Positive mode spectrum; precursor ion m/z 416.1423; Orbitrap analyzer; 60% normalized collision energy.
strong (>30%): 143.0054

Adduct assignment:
[M+H]+
Elemental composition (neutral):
C23H23ClFNO3
Which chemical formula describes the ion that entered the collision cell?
C23H24ClFNO3+
Label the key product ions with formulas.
143.0054 C7H5ClF+
Best-matching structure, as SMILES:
COc1cc(CNCC(O)c2ccccc2)ccc1OCc1c(F)cccc1Cl
